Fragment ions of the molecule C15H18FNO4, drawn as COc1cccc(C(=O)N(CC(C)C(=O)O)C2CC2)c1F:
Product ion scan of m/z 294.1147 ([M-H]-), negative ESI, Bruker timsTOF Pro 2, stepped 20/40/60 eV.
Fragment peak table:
peakList:
  75.024: 11  # C6H3-
  91.019: 7  # C6H3O-
  95.030: 20  # C6H4F-
  105.035: 28  # C7H5O-
  125.041: 93  # C7H6FO-
  208.078: 100  # C11H11FNO2-
  294.116: 10  # C15H17FNO4-
CCS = 169.8
